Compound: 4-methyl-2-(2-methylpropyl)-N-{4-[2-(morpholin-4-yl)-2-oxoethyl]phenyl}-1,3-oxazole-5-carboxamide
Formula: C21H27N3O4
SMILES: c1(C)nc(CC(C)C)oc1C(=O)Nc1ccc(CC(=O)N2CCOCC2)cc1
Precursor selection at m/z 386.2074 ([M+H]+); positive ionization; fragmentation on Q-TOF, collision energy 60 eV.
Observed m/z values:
mz	relative abundance %	ion
88.076	26	C4H10NO+
97.052	11	C5H7NO+
106.066	12	C7H8N+
107.049	7	C7H7O+
110.097	96	C7H12N+
132.045	7	C8H6NO+
138.092	100	C8H12NO+
166.087	11	C9H12NO2+
CCS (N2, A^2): 204.6
